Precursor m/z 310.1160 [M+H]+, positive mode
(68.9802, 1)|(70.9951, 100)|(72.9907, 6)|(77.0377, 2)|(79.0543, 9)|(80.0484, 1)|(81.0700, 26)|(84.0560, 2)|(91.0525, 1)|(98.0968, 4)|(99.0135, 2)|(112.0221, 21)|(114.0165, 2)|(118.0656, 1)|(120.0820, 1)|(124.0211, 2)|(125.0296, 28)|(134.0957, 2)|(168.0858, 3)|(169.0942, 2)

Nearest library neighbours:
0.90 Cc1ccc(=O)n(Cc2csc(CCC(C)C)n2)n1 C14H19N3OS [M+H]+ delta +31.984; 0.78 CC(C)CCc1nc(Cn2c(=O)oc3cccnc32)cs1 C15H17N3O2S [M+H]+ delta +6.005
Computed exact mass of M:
309.1082
What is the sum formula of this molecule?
C13H19N5S2
Precursor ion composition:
C13H20N5S2+
SMILES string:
CC(C)CCc1nc(CSc2nc(N)cc(N)n2)cs1
Instrument:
Bruker timsTOF Pro 2
Energy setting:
60 eV
Collision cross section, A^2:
171.8
